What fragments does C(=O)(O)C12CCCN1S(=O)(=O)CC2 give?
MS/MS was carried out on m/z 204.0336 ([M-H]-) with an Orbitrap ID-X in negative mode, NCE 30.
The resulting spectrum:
INTENSE, above 30% of base peak at m/z 63.962 [O2S-], 156.066.
MODERATE, 5-30% at m/z 112.040 [C5H6NO2-], 112.076 [C6H10NO-], 204.033 [C7H10NO4S-].
FAINT, below 5% at m/z 64.970 [HO2S-], 79.957 [O3S-], 160.043 [C6H10NO2S-].
